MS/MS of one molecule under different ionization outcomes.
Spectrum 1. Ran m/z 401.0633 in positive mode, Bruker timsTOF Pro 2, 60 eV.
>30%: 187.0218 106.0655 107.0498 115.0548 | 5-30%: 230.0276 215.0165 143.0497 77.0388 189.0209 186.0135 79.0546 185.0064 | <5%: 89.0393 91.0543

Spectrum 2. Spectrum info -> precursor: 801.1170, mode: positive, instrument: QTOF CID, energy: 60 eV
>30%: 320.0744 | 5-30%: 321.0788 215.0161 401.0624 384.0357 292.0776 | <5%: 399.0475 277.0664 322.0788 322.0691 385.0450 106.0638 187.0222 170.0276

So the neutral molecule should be 400.0560 from 401.0633 as [M+H]+, 400.0549 from 801.1170 as [2M+H]+.
Write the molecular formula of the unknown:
C19H16N2O4S2
Assign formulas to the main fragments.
from the [M+H]+ precursor, 230.0276 C12H8NO2S+; 215.0165 C12H7O2S+; 187.0218 C11H7OS+; 107.0498 C7H7O+; 106.0655 C7H8N+
Suggested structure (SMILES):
NS(=O)(=O)c1ccc(CNC(=O)c2cc3c(s2)-c2ccccc2OC3)cc1
